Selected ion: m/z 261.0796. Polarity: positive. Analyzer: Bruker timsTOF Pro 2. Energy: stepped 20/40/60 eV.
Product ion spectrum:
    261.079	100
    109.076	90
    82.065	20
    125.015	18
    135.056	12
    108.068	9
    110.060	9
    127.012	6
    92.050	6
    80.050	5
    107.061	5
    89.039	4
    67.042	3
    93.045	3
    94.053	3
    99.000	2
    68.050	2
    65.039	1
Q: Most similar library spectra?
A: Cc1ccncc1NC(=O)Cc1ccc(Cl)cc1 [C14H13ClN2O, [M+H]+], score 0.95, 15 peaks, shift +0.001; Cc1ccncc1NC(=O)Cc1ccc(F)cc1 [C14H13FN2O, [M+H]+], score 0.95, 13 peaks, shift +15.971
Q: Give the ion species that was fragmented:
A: [M+H]+
Q: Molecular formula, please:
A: C14H13ClN2O
Q: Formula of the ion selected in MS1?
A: C14H14ClN2O+
Q: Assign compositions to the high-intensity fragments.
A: 135.056 C7H7N2O+, 125.015 C7H6Cl+, 109.076 C6H9N2+, 108.068 C6H8N2+, 107.061 C6H7N2+, 92.050 C6H6N+, 89.039 C7H5+, 80.050 C5H6N+
Q: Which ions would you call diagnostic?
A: 125.015 = chlorobenzyl
Q: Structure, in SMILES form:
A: c1cc(Cl)ccc1CC(=O)Nc1cccnc1C
